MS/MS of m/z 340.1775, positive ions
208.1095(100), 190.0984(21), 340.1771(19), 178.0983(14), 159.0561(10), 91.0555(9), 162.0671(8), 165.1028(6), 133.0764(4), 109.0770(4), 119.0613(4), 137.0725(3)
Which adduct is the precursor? [M+H]+. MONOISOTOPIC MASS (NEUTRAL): 339.1695. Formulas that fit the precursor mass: C18H21N5O2 (+2.1 ppm), C16H26N3O3P (-2.8 ppm), C11H26FN7S2 (+8.0 ppm), C12H26ClN5O4 (+8.5 ppm), C11H26N5O5P (+9.0 ppm); 33 CHNOPSFCl formulas within 10 ppm. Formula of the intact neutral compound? C18H21N5O2. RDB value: 11. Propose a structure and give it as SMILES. CCn1ccnc1C1OCCC1Nc1nc(-c2ccc(C)cc2)no1. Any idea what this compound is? N-[(2S,3S)-2-(1-ethyl-1H-imidazol-2-yl)oxolan-3-yl]-3-(4-methylphenyl)-1,2,4-oxadiazol-5-amine. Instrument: Bruker timsTOF Pro 2. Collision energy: 20/40/60 eV combined. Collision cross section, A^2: 182.7.
